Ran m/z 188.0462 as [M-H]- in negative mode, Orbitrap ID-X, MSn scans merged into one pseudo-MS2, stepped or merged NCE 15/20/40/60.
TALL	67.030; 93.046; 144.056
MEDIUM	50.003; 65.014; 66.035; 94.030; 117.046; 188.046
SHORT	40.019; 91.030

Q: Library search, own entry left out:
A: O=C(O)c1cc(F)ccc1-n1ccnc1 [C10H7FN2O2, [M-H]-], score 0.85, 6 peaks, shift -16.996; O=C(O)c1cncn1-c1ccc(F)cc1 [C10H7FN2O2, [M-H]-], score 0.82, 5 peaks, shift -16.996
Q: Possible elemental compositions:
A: C6H11ClF3N (+1.4 ppm), C9H7N3O2 (-1.9 ppm)
Q: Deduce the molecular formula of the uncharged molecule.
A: C9H7N3O2
Q: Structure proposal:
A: O=C(O)c1ccnc(-n2cccn2)c1
